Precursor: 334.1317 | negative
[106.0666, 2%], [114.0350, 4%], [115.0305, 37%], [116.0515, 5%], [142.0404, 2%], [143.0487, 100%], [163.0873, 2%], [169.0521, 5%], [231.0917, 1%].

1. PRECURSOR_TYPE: [M-H]-
2. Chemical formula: C18H17N5O2
3. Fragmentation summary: 169.0521 C9H5N4-; 116.0515 C8H6N-; 114.0350 C8H4N-
4. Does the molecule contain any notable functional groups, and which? amide, benzene ring
5. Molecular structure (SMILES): c1cc(C(=O)NC)cc(NC(=O)c2ccc(-c3ncn[nH]3)cc2)c1C
6. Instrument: Bruker timsTOF Pro 2
7. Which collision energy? 60 eV
8. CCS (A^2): 186.9
